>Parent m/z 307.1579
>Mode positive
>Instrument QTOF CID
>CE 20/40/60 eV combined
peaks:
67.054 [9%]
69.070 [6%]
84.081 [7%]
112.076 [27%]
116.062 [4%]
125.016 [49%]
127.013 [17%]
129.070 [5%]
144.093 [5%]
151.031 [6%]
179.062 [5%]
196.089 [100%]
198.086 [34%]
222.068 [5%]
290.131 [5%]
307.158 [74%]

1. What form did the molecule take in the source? [M+H]+
2. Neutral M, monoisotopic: 306.1499
3. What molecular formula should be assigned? C17H23ClN2O
4. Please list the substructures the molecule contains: amide, primary amine, benzene ring, pyrrolidine, aryl chloride
5. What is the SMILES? NC1CCC(C(=O)N2CCCC2Cc2ccccc2Cl)C1
